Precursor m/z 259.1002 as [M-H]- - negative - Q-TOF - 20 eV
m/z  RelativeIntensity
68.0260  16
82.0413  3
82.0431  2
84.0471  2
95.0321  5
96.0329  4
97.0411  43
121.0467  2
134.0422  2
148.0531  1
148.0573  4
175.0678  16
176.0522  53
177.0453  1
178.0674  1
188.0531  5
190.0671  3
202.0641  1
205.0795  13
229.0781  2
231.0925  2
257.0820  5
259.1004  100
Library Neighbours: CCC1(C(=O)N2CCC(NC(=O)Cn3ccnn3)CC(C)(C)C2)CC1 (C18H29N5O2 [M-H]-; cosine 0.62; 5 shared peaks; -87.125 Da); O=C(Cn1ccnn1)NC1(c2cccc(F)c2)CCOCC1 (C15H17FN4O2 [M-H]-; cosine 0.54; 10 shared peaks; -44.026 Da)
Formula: C13H13FN4O
Fragments: 190.0671 C11H9FNO-; 176.0522 C10H7FNO-; 148.0573 C9H7FN-; 95.0321 C6H4F-; 68.0260 C2H2N3-
Smiles: c1cc(F)cc(C2(NC(=O)Cn3ccnn3)CC2)c1
